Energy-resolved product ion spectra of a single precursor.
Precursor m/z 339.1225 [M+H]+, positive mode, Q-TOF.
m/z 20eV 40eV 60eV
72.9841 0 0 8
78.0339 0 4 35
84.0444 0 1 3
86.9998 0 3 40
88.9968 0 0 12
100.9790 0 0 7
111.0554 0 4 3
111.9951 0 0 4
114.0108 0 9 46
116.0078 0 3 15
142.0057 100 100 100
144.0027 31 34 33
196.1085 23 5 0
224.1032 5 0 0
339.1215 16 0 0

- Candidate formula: C15H19ClN4O3
- Can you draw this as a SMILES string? C1COC(c2nnc(C(C)C)o2)CN1C(=O)c1cc(Cl)cn1C
